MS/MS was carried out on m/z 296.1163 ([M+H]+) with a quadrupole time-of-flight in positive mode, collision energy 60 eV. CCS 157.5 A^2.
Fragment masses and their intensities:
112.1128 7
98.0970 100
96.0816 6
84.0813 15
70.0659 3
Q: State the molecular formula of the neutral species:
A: C10H16F3N5S
Q: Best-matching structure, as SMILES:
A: C1CCN(CCSc2nnnn2CC(F)(F)F)CC1
Q: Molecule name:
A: 1-(2-{[1-(2,2,2-trifluoroethyl)-1H-1,2,3,4-tetrazol-5-yl]sulfanyl}ethyl)piperidine
